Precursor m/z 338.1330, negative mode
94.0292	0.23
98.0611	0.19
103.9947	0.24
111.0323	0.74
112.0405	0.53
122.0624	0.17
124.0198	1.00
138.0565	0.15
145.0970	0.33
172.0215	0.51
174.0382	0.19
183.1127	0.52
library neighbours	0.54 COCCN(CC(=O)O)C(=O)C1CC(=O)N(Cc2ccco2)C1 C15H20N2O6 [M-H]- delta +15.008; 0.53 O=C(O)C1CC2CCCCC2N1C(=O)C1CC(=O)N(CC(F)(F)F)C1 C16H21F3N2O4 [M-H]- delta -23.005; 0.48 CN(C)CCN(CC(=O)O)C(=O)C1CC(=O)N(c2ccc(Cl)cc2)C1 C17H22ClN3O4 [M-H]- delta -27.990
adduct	[M-H]-
formula	C13H20F3N3O4
rdbe	4
groups	carboxylic acid, amide, lactam, tertiary amine, trifluoromethyl
smiles	C1(C(=O)N(CCN(C)C)CC(=O)O)CC(=O)N(CC(F)(F)F)C1
instrument	Bruker timsTOF Pro 2
collision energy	40 eV
ccs	183.4
